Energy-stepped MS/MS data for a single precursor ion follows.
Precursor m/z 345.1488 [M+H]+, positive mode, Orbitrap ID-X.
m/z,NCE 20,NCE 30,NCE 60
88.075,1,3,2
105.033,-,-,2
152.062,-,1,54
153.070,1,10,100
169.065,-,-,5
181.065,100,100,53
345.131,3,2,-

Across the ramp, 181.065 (C13H9O+) is the base peak at the low end and 153.070 (C12H9+) at the high end.
formula: C23H20O3
smiles: C(OC(=O)c1ccccc1-c1ccccc1)C(=O)c1ccc(CC)cc1
